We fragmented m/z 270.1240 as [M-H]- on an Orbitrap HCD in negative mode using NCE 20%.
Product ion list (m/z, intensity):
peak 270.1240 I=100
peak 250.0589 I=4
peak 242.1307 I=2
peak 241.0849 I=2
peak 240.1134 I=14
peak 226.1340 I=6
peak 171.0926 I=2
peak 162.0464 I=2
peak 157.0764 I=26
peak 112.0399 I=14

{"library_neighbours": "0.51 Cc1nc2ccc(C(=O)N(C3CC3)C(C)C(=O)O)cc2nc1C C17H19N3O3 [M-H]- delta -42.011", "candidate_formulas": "C10H18ClN7 (+0.2 ppm), C7H21N5O4S (-0.5 ppm), C8H14FN9O (+2.7 ppm), C15H17N3O2 (-3.0 ppm); 8 CHNOPSFCl formulas within 5 ppm", "formula": "C15H17N3O2", "fragments": "240.1134 C14H14N3O-, 226.1340 C14H16N3-, 157.0764 C10H9N2-, 112.0399 C5H6NO2-", "groups": "amide, alcohol, benzene ring, pyrazole", "smiles": "C1CC1(CO)NC(=O)c1cc(-c2ccc(C)cc2)n[nH]1"}
